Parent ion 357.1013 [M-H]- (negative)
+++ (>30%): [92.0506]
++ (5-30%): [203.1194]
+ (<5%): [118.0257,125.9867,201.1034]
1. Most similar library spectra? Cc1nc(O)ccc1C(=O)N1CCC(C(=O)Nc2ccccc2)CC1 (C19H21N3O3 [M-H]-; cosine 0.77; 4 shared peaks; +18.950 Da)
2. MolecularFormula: C19H19ClN2O3
3. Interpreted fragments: 203.1194 C12H15N2O-; 125.9867 C6H3ClO-; 92.0506 C6H6N-
4. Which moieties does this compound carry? amide; phenol; benzene ring; piperidine; aryl chloride
5. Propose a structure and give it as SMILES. c1(C(=O)N2CCC(C(=O)Nc3ccccc3)CC2)ccc(O)c(Cl)c1
6. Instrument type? Bruker timsTOF Pro 2
7. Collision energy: 60 eV
8. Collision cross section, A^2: 203.1
